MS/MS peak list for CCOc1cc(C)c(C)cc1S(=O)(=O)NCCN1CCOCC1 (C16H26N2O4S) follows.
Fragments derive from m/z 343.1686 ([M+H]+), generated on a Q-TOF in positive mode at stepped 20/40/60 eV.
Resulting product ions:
Large (30-100%): 114.092 [C6H12NO+] / 343.170 [C16H27N2O4S+]
Medium (5-30%): 70.065 [C4H8N+] / 91.055 [C7H7+] / 100.076 [C5H10NO+] / 141.037 [C7H9OS+] / 169.032 [C8H9O2S+] / 193.065
CCS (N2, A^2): 181.9
